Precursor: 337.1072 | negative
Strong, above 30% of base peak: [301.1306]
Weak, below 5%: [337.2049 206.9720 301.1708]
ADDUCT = [M+Cl]-
CANDIDATE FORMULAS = C15H18N4O3 (-0.3 ppm), C14H26Cl2F2 (-0.5 ppm), C7H20ClFN8O2 (-1.3 ppm), C11H22F3N2O2P (+2.3 ppm), C14H22O7 (+4.1 ppm); 17 CHNOPSFCl formulas within 5 ppm
FORMULA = C15H18N4O3
FRAGMENTS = 301.1306 C15H17N4O3-
GROUPS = amide, lactam, methoxy, benzene ring, pyrazole
SMILES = COCCN1CC(C(=O)Nc2ccc3[nH]ncc3c2)CC1=O
INSTRUMENT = Orbitrap ID-X
COLLISION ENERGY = NCE 20%
